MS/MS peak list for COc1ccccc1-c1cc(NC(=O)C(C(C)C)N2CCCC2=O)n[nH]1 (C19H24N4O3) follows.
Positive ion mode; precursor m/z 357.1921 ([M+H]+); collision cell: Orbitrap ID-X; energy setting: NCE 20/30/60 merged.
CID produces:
{55.0541; 3 | 69.0333; 8 | 72.0805; 5 | 86.0598; 17 | 98.0598; 9 | 140.1069; 100 | 168.1020; 39 | 339.1814; 4}
